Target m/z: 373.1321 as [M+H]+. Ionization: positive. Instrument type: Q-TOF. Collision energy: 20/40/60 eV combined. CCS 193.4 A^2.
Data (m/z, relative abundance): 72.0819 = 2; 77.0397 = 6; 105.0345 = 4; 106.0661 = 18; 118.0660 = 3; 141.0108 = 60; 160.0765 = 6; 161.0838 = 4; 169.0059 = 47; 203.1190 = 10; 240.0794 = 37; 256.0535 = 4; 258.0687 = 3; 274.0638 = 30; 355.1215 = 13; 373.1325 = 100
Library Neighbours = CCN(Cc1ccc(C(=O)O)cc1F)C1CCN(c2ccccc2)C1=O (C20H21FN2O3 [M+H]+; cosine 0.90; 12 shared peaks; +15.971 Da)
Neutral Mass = 372.1241
Formula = C20H21ClN2O3
Precursor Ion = C20H22ClN2O3+
Rdbe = 11
Smiles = CCN(Cc1ccc(C(=O)O)c(Cl)c1)C1CCN(c2ccccc2)C1=O
